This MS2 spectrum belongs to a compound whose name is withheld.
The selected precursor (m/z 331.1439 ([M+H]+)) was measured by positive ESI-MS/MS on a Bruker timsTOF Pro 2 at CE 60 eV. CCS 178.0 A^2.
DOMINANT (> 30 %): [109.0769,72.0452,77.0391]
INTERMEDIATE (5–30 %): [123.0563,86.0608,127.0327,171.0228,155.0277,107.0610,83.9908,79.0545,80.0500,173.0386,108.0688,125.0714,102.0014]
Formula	C13H22N4O4S
Smiles	Cc1nn(CC(=O)N(C)C)c(C)c1S(=O)(=O)N1CCOCC1
Name	2-[3,5-dimethyl-4-(morpholine-4-sulfonyl)-1H-pyrazol-1-yl]-N,N-dimethylacetamide
